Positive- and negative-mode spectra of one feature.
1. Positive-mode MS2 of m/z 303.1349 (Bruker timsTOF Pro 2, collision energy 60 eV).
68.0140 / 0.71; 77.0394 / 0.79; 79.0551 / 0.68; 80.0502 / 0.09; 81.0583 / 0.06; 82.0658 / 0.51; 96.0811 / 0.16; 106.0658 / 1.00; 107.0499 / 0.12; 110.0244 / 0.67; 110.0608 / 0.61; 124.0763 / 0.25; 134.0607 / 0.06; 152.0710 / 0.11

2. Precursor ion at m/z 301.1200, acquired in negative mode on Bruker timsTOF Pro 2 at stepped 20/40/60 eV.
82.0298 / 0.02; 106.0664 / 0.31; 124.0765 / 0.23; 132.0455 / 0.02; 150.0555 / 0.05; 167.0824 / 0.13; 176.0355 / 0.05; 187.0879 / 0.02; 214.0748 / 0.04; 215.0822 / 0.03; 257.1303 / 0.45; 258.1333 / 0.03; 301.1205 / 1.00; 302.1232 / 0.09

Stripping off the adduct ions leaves 302.1276 from 303.1349 as [M+H]+; 302.1273 from 301.1200 as [M-H]-.
{"formula": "C16H18N2O4", "fragments": "from the [M-H]- precursor, 257.1303 C15H17N2O2-; 176.0355 C9H6NO3-; 167.0824 C8H11N2O2-; 124.0765 C7H10NO-; 106.0664 C7H8N-", "smiles": "c1(C)ccc(C(=O)O)cc1NC(=O)c1nc(C(C)C)oc1C"}
